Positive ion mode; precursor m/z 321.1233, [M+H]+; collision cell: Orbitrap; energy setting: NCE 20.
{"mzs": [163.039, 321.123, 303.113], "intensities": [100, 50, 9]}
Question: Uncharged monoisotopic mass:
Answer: 320.1161
Question: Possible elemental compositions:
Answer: C19H16N2O3 (-0.2 ppm), C11H20N4O5S (+1.8 ppm), C12H22ClN4O2P (-2.7 ppm); 27 CHNOPSFCl formulas within 5 ppm
Question: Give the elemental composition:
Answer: C19H16N2O3
Question: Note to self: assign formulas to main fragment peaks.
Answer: 303.113 C19H15N2O2+; 163.039 C9H7O3+
Question: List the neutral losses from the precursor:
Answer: H2O (water) to 303.113
Question: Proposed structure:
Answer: Cc1ccc2cccc(NC(=O)c3ccc4c(c3)OCCO4)c2n1
